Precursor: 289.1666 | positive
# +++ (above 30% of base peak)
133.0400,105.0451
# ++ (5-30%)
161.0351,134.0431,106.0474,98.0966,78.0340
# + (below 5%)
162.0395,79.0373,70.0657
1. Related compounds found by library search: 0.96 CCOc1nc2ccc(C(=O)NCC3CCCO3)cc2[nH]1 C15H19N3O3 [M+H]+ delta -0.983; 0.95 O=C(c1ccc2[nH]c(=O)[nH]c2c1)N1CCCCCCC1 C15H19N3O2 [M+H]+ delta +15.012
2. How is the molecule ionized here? [M+H]+
3. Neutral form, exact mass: 288.1586
4. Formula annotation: C15H20N4O2
5. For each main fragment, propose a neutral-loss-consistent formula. 161.0351 C8H5N2O2+, 133.0400 C7H5N2O+, 105.0451 C6H5N2+
6. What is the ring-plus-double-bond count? 8
7. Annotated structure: CN1CCC(N(C)C(=O)c2ccc3[nH]c(=O)[nH]c3c2)CC1
8. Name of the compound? N-methyl-N-(1-methylpiperidin-4-yl)-2-oxo-2,3-dihydro-1H-1,3-benzodiazole-5-carboxamide
9. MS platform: Bruker timsTOF Pro 2
10. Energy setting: 60 eV
11. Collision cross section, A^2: 172.9
